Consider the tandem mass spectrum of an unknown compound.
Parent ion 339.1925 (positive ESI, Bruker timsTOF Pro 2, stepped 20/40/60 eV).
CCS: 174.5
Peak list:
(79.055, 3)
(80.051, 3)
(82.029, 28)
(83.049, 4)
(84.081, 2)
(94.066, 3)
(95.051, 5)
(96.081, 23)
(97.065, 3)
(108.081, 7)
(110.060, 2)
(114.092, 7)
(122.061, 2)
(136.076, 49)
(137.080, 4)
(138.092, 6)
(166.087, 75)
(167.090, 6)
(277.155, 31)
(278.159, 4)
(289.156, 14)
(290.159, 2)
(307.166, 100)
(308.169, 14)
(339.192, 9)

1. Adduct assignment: [M+H]+
2. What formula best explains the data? C17H26N2O5
3. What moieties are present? amide, alcohol, methoxy, piperidine
4. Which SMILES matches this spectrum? C1COCCC1(C(=O)N1CCCC(CO)(OC)C1)c1cc(C)no1
